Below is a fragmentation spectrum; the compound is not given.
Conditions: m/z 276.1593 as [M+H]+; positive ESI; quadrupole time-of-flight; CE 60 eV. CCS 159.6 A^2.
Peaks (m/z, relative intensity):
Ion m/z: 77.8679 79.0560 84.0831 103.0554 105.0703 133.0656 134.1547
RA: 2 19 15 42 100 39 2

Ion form [M+H]+; neutral M computed as 276.1593 - 1.0073 = 275.1520.
Of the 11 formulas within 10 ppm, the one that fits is C16H21NO3 (-0.4 ppm, RDBE 7).
Product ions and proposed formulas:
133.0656 C9H9O+, loss of C7H13NO2
105.0703 C8H9+, loss of C8H13NO3
103.0554 C8H7+, loss of C8H15NO3
84.0831 C5H10N+, loss of C11H12O3
79.0560 C6H7+, loss of C10H15NO3
In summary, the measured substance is O=C(CC1CCOc2ccccc21)N1CCCC1CO, of composition C16H21NO3.
